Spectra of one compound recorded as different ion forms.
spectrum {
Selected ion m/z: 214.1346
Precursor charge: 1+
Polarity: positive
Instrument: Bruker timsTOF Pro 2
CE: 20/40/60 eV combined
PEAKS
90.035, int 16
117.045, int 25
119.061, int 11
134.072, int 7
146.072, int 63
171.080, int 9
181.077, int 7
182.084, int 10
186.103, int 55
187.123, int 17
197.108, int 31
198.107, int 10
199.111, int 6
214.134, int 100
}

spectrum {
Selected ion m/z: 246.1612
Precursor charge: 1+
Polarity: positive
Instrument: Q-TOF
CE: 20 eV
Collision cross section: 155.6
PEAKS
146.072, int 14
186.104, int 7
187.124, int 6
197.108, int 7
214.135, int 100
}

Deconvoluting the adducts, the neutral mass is 245.1535 from 214.1346 as [M+H-CH3OH]+, 245.1539 from 246.1612 as [M+H]+.
FORMULA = C14H19N3O
FRAGMENTS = from the [M+H]+ precursor, 214.135 C13H16N3+; 197.108 C13H13N2+; 187.124 C12H15N2+; 186.104 C11H12N3+; 146.072 C8H8N3+
SMILES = COC1(C)CCCN(c2nc(C)ccc2C#N)C1
